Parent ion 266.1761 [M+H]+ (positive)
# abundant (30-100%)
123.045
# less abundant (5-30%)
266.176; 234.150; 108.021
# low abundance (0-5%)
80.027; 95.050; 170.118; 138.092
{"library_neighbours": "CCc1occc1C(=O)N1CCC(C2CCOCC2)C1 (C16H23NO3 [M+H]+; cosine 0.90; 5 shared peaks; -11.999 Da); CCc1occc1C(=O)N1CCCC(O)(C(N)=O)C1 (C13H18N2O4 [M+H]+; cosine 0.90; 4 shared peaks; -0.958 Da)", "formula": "C15H23NO3", "fragments": "234.150 C14H20NO2+, 123.045 C7H7O2+, 108.021 C6H4O2+, 95.050 C6H7O+, 80.027 C5H4O+", "neutral_losses": "CH4O (methanol) to 234.150", "smiles": "CCc1occc1C(=O)N1CCCCC(COC)C1", "instrument": "Bruker timsTOF Pro 2", "collision_energy": "20/40/60 eV combined"}
